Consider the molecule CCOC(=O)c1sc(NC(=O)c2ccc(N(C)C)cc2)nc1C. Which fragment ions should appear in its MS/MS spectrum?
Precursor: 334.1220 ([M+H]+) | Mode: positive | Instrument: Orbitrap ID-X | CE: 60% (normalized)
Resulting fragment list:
**STRONG [over 30%]** 148.075
**MEDIUM [5 to 30%]** 42.034, 79.054, 105.057, 120.080
**WEAK [up to 5%]** 91.054, 93.070, 95.049, 103.054
